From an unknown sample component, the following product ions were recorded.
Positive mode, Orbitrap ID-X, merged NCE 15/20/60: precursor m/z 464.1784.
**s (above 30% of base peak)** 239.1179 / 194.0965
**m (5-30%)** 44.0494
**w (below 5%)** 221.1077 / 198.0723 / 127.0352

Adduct [M+H]+ -> M = 464.1784 - 1.0073 = 463.1711 Da
Of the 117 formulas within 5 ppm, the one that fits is C26H23F2N3O3 (+0.8 ppm, RDBE 16).
Fragment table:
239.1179 C15H15N2O+, loss of C11H9F2NO2
194.0965 C14H12N+, loss of C12H12F2N2O3
44.0494 C2H6N+, loss of C24H18F2N2O3
Parts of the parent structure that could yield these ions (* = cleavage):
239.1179 *NC1C(=O)N(C)c2ccccc2-c2ccccc21
Annotation: CC(NC(=O)Cc1cc(F)cc(F)c1)C(=O)NC1C(=O)N(C)c2ccccc2-c2ccccc21, C26H23F2N3O3
Stereochemistry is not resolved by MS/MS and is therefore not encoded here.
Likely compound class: Carboxylic acids and derivatives / Amino acids, peptides, and analogues
